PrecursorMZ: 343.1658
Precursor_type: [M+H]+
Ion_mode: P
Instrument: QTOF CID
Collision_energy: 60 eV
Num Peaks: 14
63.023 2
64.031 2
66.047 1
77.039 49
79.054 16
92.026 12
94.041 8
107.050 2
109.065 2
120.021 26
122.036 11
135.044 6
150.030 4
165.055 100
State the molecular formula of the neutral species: C19H22N2O4. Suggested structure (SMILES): COc1cc(CNC2CCCOC2c2ccncc2)cc2c1OCO2.
